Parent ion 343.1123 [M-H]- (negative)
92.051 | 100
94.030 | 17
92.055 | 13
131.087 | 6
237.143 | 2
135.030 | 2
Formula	C18H20N2O3S
Fragments	131.087 C10H11-, 92.051 C6H6N-
Smiles	O=C(CS(=O)(=O)c1ccccn1)NCC1(c2ccccc2)CCC1
Instrument	Bruker timsTOF Pro 2
Collision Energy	40 eV
Ccs	181.6
